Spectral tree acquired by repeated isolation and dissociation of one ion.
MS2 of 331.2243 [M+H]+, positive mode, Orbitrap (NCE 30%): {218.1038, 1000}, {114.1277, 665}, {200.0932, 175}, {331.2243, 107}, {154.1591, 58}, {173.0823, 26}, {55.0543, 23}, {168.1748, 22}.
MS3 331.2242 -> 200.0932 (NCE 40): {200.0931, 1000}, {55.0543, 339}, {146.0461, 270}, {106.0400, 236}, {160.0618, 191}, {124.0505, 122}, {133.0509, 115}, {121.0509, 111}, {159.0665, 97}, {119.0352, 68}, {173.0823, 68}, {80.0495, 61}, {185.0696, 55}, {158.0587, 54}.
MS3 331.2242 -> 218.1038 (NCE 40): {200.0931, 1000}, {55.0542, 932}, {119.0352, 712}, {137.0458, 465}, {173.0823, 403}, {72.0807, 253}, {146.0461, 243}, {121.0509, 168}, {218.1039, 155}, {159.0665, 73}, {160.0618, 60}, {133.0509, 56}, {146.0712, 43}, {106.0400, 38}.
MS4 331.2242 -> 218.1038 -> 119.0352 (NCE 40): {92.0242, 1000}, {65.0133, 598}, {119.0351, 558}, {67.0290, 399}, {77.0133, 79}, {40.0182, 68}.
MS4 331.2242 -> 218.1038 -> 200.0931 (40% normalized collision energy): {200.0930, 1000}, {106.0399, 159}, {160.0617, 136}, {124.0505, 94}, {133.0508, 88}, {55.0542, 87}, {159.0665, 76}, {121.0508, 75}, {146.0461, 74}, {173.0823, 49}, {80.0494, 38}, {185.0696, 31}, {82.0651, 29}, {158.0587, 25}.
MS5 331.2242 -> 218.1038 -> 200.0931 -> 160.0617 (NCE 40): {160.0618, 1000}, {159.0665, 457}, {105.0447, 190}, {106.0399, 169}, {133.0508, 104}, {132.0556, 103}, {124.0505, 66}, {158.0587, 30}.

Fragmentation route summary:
C17H27N6O+ -(C7H17NO)-> C10H10N5+
C17H27N6O+ -(C7H15N)-> C10H12N5O+ -(C5H9NO)-> C5H3N4+
C17H27N6O+ -(C7H15N)-> C10H12N5O+ -(H2O)-> C10H10N5+ -(C3H4)-> C7H6N5+
FORMULA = C17H26N6O
SMILES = CC1CC(C)CN(C(C)(C)CNC(=O)c2ncnc3nc[nH]c23)C1
